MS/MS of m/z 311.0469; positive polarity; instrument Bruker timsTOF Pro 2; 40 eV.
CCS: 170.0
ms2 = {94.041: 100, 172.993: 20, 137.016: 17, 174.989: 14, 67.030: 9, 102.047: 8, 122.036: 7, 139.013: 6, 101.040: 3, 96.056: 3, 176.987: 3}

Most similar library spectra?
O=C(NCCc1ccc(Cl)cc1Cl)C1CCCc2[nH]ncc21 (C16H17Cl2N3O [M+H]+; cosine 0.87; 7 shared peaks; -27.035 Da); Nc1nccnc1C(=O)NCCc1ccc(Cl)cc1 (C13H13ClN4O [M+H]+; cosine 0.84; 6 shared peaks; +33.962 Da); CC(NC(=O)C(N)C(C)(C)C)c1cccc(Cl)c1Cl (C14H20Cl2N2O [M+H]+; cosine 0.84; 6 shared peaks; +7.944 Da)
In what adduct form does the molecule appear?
[M+H]+
Neutral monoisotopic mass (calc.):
310.0388
Which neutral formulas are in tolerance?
C10H12ClF5O3 (+0.4 ppm), C13H12Cl2N4O (+2.6 ppm), C8H17ClFO7P (+3.8 ppm), C17H8F2N2S (+6.4 ppm), C14H7ClN6O (+8.5 ppm); 84 CHNOPSFCl formulas within 10 ppm
Determine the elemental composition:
C13H12Cl2N4O
What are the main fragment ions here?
172.993 C8H7Cl2+; 137.016 C8H6Cl+; 102.047 C8H6+; 101.040 C8H5+; 94.041 C4H4N3+
Annotated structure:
Nc1nccnc1C(=O)NCCc1c(Cl)cccc1Cl
Give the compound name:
3-amino-N-[2-(2,6-dichlorophenyl)ethyl]pyrazine-2-carboxamide
